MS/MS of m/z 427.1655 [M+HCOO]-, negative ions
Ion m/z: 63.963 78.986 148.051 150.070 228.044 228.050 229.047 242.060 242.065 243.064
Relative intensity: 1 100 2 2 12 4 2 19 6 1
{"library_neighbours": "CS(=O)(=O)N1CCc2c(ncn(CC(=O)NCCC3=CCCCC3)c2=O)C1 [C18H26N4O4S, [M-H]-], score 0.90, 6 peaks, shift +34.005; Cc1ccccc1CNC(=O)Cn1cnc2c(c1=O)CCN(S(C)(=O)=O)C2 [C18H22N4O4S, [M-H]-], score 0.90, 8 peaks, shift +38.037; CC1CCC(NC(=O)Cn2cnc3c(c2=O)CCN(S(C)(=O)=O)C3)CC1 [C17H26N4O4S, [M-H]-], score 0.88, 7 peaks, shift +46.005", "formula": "C17H26N4O4S", "precursor_ion": "C18H27N4O6S-", "fragments": "242.060 C9H12N3O3S-; 228.044 C8H10N3O3S-; 78.986 CH3O2S-", "groups": "amide; sulfonamide; pyrimidine", "smiles": "CC1CCCCC1NC(=O)Cn1cnc2c(c1=O)CCN(S(C)(=O)=O)C2", "instrument": "Bruker timsTOF Pro 2", "collision_energy": "40 eV", "ccs": "199.9"}
